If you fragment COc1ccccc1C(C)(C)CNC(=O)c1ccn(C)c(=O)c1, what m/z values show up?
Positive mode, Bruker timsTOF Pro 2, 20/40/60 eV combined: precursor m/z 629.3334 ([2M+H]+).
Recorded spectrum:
strong (>30%): 315.171
medium (5-30%): 207.113 153.066 136.039 121.065
weak (<5%): 188.108 163.112 162.127 145.101
Collision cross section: 251.6
